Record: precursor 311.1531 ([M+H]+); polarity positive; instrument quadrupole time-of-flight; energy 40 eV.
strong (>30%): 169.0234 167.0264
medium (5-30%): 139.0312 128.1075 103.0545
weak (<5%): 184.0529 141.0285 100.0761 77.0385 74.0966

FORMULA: C16H23ClN2O2
PRECURSOR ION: C16H24ClN2O2+
GROUPS: amide; benzene ring; aryl chloride
SMILES: CCN(CC)C(=O)CCNC(=O)c1cc(C)c(C)cc1Cl
NAME: 3-[(2-chloro-4,5-dimethylphenyl)formamido]-N,N-diethylpropanamide
